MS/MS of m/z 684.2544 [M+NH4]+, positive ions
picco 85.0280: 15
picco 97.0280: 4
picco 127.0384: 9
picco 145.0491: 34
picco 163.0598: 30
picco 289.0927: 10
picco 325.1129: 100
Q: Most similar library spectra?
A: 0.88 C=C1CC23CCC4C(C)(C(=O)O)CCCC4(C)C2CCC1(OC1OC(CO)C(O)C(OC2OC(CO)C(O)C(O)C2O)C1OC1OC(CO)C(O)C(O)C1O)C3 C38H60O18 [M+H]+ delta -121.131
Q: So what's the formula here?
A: C24H42O21
Q: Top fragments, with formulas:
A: 325.1129 C12H21O10+; 163.0598 C6H11O5+; 145.0491 C6H9O4+; 127.0384 C6H7O3+; 85.0280 C4H5O2+
Q: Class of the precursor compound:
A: Organic oxygen compounds > Organooxygen compounds > Carbohydrates and carbohydrate conjugates
Q: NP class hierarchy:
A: Carbohydrates > Saccharides
Q: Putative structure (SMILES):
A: OCC1OC(OCC2OC(OCC3OC(OCC4OC(O)C(O)C(O)C4O)C(O)C(O)C3O)C(O)C(O)C2O)C(O)C(O)C1O
Q: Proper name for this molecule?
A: Isomaltotetraose
Q: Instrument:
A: Orbitrap ID-X
Q: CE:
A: NCE 15%
